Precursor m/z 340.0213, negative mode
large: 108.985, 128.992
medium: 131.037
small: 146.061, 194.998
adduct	[M-H]-
neutral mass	341.0289
formula	C15H13ClFNO3S
smiles	CS(=O)(=O)Cc1cccc(NC(=O)c2ccc(Cl)cc2F)c1
instrument	Bruker timsTOF Pro 2
collision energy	60 eV
ccs	178.0
